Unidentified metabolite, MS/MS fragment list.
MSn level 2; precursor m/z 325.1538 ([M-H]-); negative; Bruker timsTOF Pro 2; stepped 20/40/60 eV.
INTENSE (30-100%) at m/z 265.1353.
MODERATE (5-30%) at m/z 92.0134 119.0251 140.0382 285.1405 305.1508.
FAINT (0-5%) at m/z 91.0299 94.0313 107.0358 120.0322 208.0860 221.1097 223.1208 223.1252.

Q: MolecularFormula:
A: C17H21F3N2O
Q: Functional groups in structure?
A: amide, secondary amine, benzene ring, pyrrolidine, trifluoromethyl
Q: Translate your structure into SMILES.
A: C1NCC(C(=O)NCC2(c3ccccc3C)CC2)C1C(F)(F)F
